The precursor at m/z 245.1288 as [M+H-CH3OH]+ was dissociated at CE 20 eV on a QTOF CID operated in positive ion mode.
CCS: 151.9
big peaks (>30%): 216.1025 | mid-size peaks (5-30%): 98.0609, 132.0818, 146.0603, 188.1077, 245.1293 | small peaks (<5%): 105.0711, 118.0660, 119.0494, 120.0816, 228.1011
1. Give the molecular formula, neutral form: C15H20N2O3
2. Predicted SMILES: COCc1ccccc1CNC(=O)C1(C)CNC(=O)C1
